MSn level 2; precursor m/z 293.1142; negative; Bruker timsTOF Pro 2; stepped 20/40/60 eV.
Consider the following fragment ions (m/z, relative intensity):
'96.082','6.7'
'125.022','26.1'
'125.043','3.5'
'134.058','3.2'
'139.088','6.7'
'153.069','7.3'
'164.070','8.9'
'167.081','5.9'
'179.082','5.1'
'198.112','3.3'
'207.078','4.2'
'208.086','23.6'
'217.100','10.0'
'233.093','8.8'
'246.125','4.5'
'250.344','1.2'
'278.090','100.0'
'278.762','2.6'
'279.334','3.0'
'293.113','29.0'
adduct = [M-H]-
formula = C14H18N2O5
smiles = CNC(=O)C1CCCCN1C(=O)c1cc(=O)c(OC)co1
